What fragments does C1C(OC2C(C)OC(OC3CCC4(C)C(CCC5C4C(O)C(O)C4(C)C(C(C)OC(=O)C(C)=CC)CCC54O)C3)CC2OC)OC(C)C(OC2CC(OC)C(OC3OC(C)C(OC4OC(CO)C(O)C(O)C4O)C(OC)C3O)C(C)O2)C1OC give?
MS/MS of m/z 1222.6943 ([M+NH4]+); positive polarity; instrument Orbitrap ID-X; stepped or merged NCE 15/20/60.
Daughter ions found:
| m/z | rel. int. |
|---|---|
| 97.065 | 100 |
| 145.086 | 30 |
| 433.295 | 28 |
| 273.134 | 27 |
| 95.049 | 20 |
| 333.243 | 20 |
| 315.232 | 16 |
| 113.060 | 15 |
